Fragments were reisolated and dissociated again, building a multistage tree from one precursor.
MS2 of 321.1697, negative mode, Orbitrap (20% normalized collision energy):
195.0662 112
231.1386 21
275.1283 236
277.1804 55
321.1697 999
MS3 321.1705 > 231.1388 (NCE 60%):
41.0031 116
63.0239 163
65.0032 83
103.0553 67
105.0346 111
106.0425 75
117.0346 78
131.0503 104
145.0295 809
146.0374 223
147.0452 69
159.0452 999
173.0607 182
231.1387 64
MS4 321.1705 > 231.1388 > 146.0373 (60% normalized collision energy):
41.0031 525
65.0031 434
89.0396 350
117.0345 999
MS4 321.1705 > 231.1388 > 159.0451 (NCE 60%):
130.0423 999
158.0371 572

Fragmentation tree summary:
C18H25O5- -(C3H6O3)-> C15H19O2- -(C6H13)-> C9H6O2-
C18H25O5- -(C3H6O3)-> C15H19O2- -(C5H12)-> C10H7O2-
Adduct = [M-H]-
Formula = C18H26O5
Smiles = O(CC)C(=O)Cc1cc(O)cc(O)c1C(=O)CCCCCCC
Name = Cytosporone b
